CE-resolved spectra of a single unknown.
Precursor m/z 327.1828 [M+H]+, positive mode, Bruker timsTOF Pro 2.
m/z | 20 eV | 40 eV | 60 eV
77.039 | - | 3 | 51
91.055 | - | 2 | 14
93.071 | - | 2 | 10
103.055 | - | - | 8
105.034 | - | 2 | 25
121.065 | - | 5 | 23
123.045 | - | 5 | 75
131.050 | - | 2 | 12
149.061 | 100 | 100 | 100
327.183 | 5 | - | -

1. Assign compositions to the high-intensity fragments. 149.061 C9H9O2+; 131.050 C9H7O+; 123.045 C7H7O2+; 121.065 C8H9O+; 105.034 C7H5O+; 91.055 C7H7+; 77.039 C6H5+
2. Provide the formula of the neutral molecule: C18H22N4O2
3. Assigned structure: c1cc2c(cc1CN1CCC(n3cc(C4CC4)nn3)C1)OCCO2
